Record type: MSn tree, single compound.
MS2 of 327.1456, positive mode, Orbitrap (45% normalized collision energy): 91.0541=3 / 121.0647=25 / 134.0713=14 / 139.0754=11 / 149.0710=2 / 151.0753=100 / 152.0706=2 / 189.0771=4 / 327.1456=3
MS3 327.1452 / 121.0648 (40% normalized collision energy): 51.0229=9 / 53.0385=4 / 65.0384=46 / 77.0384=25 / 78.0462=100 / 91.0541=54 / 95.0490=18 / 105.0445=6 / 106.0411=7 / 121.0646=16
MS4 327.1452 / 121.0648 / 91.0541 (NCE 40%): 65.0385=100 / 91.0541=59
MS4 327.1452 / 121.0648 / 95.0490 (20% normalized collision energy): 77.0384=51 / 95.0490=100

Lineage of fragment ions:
C17H19N4O3+, minus C9H10N4O2 gives C8H9O+, minus CH2O gives C7H7+
C17H19N4O3+, minus C9H10N4O2 gives C8H9O+, minus C2H2 gives C6H7O+
Question: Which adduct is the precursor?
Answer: [M+H]+
Question: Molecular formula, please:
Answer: C17H18N4O3
Question: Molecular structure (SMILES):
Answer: COc1ccc(CNC(=O)c2ccc3nc(C)cn3n2)c(OC)c1
